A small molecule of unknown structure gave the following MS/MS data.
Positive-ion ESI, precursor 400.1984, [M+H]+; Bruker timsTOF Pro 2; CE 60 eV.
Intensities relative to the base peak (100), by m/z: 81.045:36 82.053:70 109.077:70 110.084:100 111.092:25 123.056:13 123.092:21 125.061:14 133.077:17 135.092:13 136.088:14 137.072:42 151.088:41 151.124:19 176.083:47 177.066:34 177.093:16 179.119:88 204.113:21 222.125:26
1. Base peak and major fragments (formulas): 179.119 C10H15N2O+; 176.083 C9H10N3O+; 151.088 C8H11N2O+; 137.072 C7H9N2O+; 110.084 C6H10N2+; 109.077 C6H9N2+; 82.053 C4H6N2+; 81.045 C4H5N2+
2. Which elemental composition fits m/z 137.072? C7H9N2O+
3. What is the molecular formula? C20H25N5O4
4. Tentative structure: CCn1ccnc1C1OCCCC1Nc1nc(-c2ccc(OC)c(OC)c2)no1
